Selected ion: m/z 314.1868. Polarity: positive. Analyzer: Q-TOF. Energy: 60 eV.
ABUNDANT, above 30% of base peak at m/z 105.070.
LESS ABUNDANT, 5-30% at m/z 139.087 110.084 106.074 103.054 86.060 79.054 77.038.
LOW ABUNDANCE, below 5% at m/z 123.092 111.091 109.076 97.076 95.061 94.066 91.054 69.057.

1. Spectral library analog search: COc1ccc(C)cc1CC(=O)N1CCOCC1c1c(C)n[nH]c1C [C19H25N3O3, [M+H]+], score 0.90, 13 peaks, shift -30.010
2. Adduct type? [M+H]+
3. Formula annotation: C18H23N3O2
4. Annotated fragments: 139.087 C7H11N2O+, 110.084 C6H10N2+, 105.070 C8H9+, 103.054 C8H7+, 97.076 C5H9N2+, 86.060 C4H8NO+, 79.054 C6H7+, 77.038 C6H5+
5. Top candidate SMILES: Cc1ccccc1CC(=O)N1CCOCC1c1c(C)n[nH]c1C
